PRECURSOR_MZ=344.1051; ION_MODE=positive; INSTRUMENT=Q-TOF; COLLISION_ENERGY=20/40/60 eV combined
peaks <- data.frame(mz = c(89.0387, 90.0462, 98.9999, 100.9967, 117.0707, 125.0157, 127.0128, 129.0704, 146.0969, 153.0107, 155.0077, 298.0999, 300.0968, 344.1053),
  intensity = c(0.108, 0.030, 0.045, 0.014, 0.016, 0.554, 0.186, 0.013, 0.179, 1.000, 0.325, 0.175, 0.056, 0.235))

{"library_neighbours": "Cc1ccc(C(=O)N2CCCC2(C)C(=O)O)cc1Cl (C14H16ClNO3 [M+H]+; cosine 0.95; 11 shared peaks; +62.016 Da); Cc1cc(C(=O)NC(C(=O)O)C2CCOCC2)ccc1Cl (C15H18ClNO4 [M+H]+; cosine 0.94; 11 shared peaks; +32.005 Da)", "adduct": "[M+H]+", "neutral_mass": "343.0975", "candidate_formulas": "C12H17F4N3O2S (+0.2 ppm), C19H18ClNO3 (+0.9 ppm), C15H19F2N3S2 (-3.0 ppm), C25H13NO (-5.5 ppm), C9H19Cl2F4N5 (+7.2 ppm); 80 CHNOPSFCl formulas within 10 ppm", "formula": "C19H18ClNO3", "precursor_ion": "C19H19ClNO3+", "diagnostic_ions": "125.0157 = chlorobenzyl", "smiles": "Cc1ccc(C(=O)N2CCC(C(=O)O)(c3ccccc3)C2)cc1Cl"}
